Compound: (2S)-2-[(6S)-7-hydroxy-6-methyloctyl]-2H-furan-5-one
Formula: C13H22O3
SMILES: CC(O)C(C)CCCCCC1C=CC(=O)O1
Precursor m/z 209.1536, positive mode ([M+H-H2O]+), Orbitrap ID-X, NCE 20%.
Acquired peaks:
intermediate: 79.0542 / 109.1011 / 131.0857 / 135.0806 / 139.0754 / 149.0962 / 209.1537 | dominant: 55.0542 / 69.0698 / 81.0698 / 83.0855 / 93.0698 / 95.0855 / 107.0855 / 121.1012 / 123.1168 / 149.1326 / 163.1483 / 173.1328 / 191.1432
